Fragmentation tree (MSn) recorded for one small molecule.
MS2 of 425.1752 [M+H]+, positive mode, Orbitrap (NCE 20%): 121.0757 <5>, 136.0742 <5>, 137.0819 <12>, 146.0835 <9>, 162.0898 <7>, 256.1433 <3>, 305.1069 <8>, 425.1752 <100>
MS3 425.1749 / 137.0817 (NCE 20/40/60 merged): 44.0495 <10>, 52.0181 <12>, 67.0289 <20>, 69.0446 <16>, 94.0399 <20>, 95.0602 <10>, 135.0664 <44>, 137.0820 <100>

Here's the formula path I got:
C21H25N6O2S+, minus C15H16N2O2S gives C6H9N4+
Q: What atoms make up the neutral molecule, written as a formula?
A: C21H24N6O2S
Q: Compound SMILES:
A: c1cc(CC)ccc1S(=O)(=O)c1cnc(N2CCN(c3ccccn3)CC2)nc1N
Q: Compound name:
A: 5-(4-ETHYLBENZENESULFONYL)-2-[4-(PYRIDIN-2-YL)PIPERAZIN-1-YL]PYRIMIDIN-4-AMINE
